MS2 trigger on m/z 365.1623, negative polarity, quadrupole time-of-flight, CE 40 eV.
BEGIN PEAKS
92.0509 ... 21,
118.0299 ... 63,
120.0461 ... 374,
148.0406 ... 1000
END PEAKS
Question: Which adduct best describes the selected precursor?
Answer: [M-H]-
Question: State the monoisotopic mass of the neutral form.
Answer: 366.1692
Question: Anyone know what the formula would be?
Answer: C20H22N4O3
Question: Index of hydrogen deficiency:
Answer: 12
Question: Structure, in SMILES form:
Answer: c1cc(N2CCCC2)ncc1NC(=O)CCN1C(=O)COc2ccccc21
Question: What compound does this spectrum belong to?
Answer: 3-(3-oxo-3,4-dihydro-2H-1,4-benzoxazin-4-yl)-N-[6-(pyrrolidin-1-yl)pyridin-3-yl]propanamide
